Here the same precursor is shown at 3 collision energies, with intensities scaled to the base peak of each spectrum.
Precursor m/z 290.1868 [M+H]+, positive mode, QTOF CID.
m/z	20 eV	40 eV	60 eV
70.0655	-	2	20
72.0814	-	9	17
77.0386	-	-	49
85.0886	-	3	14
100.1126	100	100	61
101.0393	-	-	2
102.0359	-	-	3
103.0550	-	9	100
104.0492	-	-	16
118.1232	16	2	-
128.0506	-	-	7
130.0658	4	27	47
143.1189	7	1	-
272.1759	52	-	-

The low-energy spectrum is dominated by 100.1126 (C6H14N+), the high-energy spectrum by 103.0550 (C8H7+).
Question: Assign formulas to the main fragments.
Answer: 272.1759 C16H22N3O+; 130.0658 C9H8N+; 118.1232 C6H16NO+; 104.0492 C7H6N+; 103.0550 C8H7+; 100.1126 C6H14N+; 85.0886 C5H11N+; 77.0386 C6H5+
Question: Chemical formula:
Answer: C16H23N3O2
Question: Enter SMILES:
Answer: CCN(CC(C)(C)O)C(=O)NC(C)c1cccc(C#N)c1
